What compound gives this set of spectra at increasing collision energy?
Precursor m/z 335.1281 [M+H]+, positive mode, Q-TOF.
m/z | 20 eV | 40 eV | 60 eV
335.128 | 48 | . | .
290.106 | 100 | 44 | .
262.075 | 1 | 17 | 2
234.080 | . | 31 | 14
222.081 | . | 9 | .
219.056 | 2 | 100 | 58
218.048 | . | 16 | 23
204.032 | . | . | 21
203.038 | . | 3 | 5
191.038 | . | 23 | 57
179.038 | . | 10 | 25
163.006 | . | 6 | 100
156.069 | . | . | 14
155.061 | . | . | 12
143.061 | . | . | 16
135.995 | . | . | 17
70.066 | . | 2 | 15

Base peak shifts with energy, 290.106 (C15H17ClN3O+) first, then 163.006 (C8H4ClN2+) at the top of the ramp.
1. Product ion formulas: 290.106 C15H17ClN3O+, 262.075 C13H13ClN3O+, 234.080 C12H13ClN3+, 218.048 C11H9ClN3+, 204.032 C10H7ClN3+, 191.038 C10H8ClN2+, 179.038 C9H8ClN2+, 163.006 C8H4ClN2+
2. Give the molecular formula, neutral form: C16H19ClN4O2
3. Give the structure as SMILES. c1(Cl)cc(N2CCN(C3(C(N)=O)CCOC3)CC2)ccc1C#N
